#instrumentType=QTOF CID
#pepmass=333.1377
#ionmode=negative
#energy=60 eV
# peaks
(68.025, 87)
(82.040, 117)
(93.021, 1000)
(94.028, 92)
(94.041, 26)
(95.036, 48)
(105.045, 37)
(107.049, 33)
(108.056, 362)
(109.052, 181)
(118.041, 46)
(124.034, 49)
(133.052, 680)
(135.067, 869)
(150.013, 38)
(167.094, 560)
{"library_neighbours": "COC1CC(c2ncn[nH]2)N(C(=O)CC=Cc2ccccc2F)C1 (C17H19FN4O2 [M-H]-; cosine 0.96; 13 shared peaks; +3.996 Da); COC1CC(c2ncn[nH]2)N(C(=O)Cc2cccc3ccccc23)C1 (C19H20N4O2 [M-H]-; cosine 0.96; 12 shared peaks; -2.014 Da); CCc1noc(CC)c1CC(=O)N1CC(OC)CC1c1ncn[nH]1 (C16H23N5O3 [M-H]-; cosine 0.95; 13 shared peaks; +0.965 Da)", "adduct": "[M-H]-", "formula": "C16H19FN4O3", "groups": "amide, methoxy, benzene ring, pyrrolidine, aryl fluoride", "smiles": "COc1ccc(F)cc1CC(=O)N1CC(OC)CC1c1ncn[nH]1", "name": "2-(5-fluoro-2-methoxyphenyl)-1-[(2S,4R)-4-methoxy-2-(1H-1,2,4-triazol-5-yl)pyrrolidin-1-yl]ethan-1-one"}
